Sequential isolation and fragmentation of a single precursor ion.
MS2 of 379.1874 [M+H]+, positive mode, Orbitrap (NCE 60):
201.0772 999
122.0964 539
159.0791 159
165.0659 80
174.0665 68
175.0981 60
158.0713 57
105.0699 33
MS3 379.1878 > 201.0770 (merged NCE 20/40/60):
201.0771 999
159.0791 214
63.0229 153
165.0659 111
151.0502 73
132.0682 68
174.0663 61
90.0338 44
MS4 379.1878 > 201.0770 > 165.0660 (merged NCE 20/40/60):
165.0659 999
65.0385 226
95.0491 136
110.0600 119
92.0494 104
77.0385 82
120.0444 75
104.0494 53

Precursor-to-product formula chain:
C20H23N6O2+ -(C10H14N2O)-> C10H9N4O+
1. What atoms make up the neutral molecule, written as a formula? C20H22N6O2
2. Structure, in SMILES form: Cc1cccc(C)c1NC(=O)CNC(=O)NCc1ccnc(-n2ccnc2)c1
